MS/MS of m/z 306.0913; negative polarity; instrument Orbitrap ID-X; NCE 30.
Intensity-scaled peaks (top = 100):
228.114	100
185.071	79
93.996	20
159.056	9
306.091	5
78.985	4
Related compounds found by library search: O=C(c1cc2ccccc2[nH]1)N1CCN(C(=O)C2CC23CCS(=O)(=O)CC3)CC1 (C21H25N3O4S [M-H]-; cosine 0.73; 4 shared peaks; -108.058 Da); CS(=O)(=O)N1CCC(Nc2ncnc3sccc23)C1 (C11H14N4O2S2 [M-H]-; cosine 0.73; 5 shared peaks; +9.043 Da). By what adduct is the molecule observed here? [M-H]-. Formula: C14H17N3O3S. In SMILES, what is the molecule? CS(=O)(=O)N1CCN(C(=O)c2cccc3cc[nH]c23)CC1.
